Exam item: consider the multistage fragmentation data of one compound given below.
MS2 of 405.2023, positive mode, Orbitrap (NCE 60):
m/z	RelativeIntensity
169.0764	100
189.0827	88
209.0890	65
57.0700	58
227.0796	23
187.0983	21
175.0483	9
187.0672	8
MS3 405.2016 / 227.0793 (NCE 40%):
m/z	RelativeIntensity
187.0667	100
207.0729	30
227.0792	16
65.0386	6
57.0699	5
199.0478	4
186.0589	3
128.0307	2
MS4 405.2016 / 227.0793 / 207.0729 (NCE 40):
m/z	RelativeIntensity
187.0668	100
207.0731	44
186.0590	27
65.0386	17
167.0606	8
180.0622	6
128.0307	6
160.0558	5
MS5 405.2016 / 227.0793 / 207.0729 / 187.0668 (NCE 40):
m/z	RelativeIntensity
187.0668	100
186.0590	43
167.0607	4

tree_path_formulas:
C20H24F3N6+, minus C9H14N4 gives C11H10F3N2+, minus FH gives C11H9F2N2+, minus FH gives C11H8FN2+
- Precursor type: [M+H]+
- What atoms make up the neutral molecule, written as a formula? C20H23F3N6
- Enter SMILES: CC(C)(C)c1ccc2nnc(C3CCN(c4ncccc4C(F)(F)F)CC3)n2n1
